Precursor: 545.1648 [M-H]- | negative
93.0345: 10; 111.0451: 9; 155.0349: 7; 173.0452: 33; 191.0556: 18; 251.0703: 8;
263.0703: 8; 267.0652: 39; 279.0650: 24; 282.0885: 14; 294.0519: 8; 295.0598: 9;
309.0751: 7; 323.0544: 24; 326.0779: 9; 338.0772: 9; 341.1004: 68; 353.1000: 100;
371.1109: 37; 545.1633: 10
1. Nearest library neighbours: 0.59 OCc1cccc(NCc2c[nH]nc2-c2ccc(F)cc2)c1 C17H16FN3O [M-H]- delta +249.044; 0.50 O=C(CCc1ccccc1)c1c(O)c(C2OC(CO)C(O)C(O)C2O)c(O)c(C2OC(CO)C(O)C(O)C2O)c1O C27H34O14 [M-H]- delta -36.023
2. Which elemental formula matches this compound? C27H30O12
3. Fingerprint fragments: 191.0556 = quinate
4. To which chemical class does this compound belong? 2-arylbenzofuran flavonoids
5. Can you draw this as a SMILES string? c1cc(C2Oc3c(OC)cc(C=CC(=O)OC4CC(O)(C(=O)O)CC(O)C4O)cc3C2CO)cc(OC)c1O
6. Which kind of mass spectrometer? Orbitrap ID-X
7. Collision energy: merged NCE 20/30/60
